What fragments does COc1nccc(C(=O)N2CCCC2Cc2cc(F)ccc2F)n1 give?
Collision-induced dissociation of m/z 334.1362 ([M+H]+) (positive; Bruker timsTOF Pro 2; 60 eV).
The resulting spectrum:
|m/z|intensity|ion|
|:-:|:-:|:-:|
|70.066|2|C4H8N+|
|81.045|10|C4H5N2+|
|82.029|6||
|82.053|10|C4H6N2+|
|95.025|7||
|101.020|6||
|107.030|5||
|109.040|48||
|111.056|8|C5H7N2O+|
|127.036|100|C7H5F2+|
|133.046|15||
|141.052|4|C8H7F2+|
|146.054|2||
|151.037|8|C9H5F2+|
|153.052|12|C9H7F2+|
|164.044|2|C7H6N3O2+|
